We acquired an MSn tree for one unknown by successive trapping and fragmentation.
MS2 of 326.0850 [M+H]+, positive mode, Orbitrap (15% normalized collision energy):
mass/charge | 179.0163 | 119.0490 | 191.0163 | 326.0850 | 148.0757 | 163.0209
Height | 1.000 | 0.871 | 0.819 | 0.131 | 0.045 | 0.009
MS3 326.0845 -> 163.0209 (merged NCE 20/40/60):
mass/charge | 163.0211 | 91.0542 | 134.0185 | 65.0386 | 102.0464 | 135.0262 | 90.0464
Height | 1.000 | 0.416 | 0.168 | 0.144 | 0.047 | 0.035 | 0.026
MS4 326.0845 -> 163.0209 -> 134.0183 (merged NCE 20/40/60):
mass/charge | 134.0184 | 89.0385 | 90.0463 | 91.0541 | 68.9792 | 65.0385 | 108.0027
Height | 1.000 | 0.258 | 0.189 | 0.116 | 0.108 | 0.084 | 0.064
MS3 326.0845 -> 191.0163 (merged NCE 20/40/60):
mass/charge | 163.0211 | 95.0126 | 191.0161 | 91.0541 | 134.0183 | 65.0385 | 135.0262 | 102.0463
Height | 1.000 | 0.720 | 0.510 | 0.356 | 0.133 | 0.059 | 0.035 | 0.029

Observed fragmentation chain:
C18H16NO3S+ -(C9H9NO2)-> C9H7OS+ -(CHO)-> C8H6S+
C18H16NO3S+ -(C8H9NO)-> C10H7O2S+
{"formula": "C18H15NO3S", "smiles": "Cc1ccccc1C(=O)NCc1ccc(C(=O)c2ccco2)s1"}
